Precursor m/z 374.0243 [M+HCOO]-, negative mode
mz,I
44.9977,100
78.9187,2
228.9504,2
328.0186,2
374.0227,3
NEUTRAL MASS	329.0263
FORMULA	C13H16BrNO4
INSTRUMENT	Orbitrap ID-X, MSn scans merged into one pseudo-MS2
COLLISION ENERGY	NCE 15/20/40/60 merged
